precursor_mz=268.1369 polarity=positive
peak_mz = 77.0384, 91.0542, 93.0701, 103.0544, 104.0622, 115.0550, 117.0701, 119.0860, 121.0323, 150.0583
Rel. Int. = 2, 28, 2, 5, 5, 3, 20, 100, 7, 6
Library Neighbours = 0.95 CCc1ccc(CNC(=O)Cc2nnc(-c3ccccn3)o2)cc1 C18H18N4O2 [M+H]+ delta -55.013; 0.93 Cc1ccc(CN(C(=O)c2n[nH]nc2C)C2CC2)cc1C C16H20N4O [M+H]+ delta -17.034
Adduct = [M+H]+
Formula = C14H21NO2S
Smiles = Cc1cccc(C(C)N2CCCS(=O)(=O)CC2)c1
Name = 4-[1-(3-methylphenyl)ethyl]-1lambda6,4-thiazepane-1,1-dione
Instrument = Bruker timsTOF Pro 2
Collision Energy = 40 eV
Ccs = 159.6
